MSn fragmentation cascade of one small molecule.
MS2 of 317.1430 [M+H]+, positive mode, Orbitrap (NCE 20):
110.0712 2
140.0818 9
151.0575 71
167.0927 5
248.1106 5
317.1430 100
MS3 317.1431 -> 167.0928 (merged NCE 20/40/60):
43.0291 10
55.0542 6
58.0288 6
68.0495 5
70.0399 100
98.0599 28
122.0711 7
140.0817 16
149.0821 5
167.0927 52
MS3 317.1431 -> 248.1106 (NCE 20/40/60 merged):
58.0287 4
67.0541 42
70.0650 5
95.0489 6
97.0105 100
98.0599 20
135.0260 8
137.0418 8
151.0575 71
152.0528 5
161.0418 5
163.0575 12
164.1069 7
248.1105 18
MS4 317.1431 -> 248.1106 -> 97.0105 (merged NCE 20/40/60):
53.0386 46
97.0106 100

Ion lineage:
C16H21N4OS+ -(C9H10S)-> C7H11N4O+
C16H21N4OS+ -(C2H3N3)-> C14H18NOS+ -(C9H13NO)-> C5H5S+
1. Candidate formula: C16H20N4OS
2. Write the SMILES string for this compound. O=C(N1CC(Cn2cncn2)C1)C1(c2cccs2)CCCC1
